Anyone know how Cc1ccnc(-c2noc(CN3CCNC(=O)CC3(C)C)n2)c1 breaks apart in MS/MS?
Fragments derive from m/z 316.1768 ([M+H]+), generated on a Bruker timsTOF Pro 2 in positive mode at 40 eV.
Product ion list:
- above 30% of base peak: 126.0919
- 5-30%: 83.0496	99.0558	155.1182
- below 5%: 82.0656	113.1076	137.1076	138.0911
Ion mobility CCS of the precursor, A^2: 169.6
